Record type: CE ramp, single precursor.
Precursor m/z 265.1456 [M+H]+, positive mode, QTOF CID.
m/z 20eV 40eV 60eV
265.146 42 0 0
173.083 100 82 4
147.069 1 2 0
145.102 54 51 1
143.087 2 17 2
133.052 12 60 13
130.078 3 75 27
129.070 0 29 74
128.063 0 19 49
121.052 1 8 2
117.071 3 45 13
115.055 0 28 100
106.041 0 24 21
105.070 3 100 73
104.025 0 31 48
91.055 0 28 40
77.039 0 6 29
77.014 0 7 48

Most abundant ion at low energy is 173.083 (C9H9N4+); at high energy it is 115.055 (C9H7+).
1. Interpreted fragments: 173.083 C9H9N4+, 145.102 C11H13+, 143.087 C11H11+, 133.052 C6H5N4+, 130.078 C10H10+, 129.070 C10H9+, 128.063 C10H8+, 117.071 C9H9+
2. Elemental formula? C16H16N4
3. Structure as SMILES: N1(c2cnc(C#N)cn2)CCCC1c1ccccc1C
4. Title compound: 5-[2-(2-methylphenyl)pyrrolidin-1-yl]pyrazine-2-carbonitrile
